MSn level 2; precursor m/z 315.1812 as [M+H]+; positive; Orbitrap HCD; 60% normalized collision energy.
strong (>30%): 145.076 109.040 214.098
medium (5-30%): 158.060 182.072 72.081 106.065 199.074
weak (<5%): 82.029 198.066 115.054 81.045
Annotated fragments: 214.098 C12H12N3O+, 182.072 C11H8N3+, 145.076 C9H9N2+, 109.040 C5H5N2O+, 72.081 C4H10N+
What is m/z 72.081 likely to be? C4H10N+
m/z 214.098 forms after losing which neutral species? C5H11NO
Which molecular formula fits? C17H22N4O2
What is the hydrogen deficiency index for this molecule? 9
Inferred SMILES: COc1ccnc(Nc2ccc(CN(C(C)=O)C(C)C)cc2)n1
